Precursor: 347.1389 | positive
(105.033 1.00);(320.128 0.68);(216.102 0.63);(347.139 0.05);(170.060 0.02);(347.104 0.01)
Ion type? [M+H]+. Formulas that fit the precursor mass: C19H20F2N2S (+0.3 ppm), C21H18N2O3 (-0.3 ppm), C16H18F4N2O2 (+3.4 ppm); 38 CHNOPSFCl formulas within 5 ppm. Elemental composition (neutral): C21H18N2O3. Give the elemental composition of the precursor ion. C21H19N2O3+. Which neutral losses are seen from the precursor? CHN (hydrogen cyanide) to 320.128. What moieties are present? ester, amide, nitrile, benzene ring. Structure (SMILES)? CCOC(=O)CC1(C#N)c2ccccc2C=CN1C(=O)c1ccccc1. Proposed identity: ethyl(2-benzoyl-1-cyano-1,2-dihydro-1-isoquinolinyl)acetate. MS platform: Orbitrap ID-X. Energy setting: NCE 15.
